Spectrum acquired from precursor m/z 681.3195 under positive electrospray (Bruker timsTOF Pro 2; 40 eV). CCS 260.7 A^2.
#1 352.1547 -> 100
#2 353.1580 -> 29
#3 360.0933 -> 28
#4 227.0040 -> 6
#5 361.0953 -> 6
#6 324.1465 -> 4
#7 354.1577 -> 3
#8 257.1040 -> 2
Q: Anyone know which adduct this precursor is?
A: [2M+Na]+
Q: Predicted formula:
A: C17H20FN5O
Q: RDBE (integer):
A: 10
